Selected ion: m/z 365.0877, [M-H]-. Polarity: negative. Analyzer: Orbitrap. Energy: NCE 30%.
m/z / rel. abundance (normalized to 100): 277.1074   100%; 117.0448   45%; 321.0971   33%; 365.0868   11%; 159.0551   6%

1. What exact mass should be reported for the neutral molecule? 366.0964
2. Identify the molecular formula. C18H14N4O5
3. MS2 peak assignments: 321.0971 C17H13N4O3-, 277.1074 C16H13N4O-
4. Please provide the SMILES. O=C(O)c1cccc(Nc2nccc(Nc3ccc(O)c(C(=O)O)c3)n2)c1
